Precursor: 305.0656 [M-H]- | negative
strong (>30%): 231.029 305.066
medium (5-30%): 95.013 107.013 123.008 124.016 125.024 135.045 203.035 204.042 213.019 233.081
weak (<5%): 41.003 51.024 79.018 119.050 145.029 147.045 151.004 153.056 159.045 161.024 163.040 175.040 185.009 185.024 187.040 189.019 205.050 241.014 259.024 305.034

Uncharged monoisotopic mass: 306.0740. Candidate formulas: C12H14N6S2 (+2.4 ppm), C15H14O7 (-3.5 ppm), C8H19O10P (+4.2 ppm), C19H14O2S (+4.7 ppm); 32 CHNOPSFCl formulas within 5 ppm. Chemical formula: C15H14O7. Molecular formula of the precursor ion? C15H13O7-. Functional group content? ester, ketone, phenol, benzene ring, furan. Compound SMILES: CCOC(=O)c1ccc(CC(=O)c2ccc(O)c(O)c2O)o1. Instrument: Orbitrap ID-X. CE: stepped or merged NCE 20/30/60.
